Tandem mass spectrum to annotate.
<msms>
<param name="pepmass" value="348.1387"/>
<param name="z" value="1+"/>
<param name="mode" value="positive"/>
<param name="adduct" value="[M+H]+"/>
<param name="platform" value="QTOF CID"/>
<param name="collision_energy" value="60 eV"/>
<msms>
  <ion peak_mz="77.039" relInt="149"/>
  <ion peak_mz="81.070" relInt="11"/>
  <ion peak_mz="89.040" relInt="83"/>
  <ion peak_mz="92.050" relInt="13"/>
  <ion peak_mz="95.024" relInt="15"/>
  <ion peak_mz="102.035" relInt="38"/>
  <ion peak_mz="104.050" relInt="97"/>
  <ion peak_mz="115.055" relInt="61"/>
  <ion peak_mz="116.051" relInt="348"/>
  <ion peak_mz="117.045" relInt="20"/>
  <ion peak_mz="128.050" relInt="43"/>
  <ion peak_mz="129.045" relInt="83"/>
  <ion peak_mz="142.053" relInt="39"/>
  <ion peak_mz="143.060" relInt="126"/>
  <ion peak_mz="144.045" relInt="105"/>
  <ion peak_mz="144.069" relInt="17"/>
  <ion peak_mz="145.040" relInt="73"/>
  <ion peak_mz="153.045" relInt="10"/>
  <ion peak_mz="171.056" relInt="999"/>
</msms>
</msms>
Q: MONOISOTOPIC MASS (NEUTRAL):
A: 347.1304
Q: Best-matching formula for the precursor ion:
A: C17H22N3O3S+
Q: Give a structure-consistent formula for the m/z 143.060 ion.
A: C9H7N2+
Q: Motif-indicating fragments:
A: 77.039 = phenyl
Q: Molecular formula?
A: C17H21N3O3S
Q: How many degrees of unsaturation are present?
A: 9
Q: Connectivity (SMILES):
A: CS(=O)(=O)CC1CCCN(C(=O)c2cnn(-c3ccccc3)c2)C1
Q: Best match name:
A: 3-(methanesulfonylmethyl)-1-(1-phenyl-1H-pyrazole-4-carbonyl)piperidine
